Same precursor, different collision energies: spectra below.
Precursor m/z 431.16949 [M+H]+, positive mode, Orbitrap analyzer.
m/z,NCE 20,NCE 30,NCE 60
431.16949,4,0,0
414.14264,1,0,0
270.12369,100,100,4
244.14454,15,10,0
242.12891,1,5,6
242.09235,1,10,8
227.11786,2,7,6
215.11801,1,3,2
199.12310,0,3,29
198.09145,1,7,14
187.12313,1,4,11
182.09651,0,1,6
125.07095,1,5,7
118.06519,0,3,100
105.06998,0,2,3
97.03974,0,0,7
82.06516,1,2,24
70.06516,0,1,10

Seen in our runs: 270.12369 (C15H16N3O2+) tops the low-energy scan, 118.06519 (C8H8N+) tops the high-energy scan.
Best-fit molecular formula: C22H21F3N4O2
Write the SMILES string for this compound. Cc1cccc(C2=NC3(CCN(C(=O)Nc4ccccc4C(F)(F)F)CC3)NC2=O)c1
